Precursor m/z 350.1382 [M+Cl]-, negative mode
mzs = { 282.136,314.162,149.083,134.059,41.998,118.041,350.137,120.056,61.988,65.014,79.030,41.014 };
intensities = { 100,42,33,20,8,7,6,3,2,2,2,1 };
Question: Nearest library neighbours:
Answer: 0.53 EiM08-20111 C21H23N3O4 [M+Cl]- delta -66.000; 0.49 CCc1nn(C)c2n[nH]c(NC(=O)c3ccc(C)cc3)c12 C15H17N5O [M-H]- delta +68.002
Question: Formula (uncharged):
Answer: C16H21N5O2
Question: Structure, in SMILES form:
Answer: CC(C)C(NC(=O)C1CCCC(=O)N1)c1nnc2ccccn12
Question: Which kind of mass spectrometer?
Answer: Orbitrap ID-X
Question: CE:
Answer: NCE 15/20/60 merged
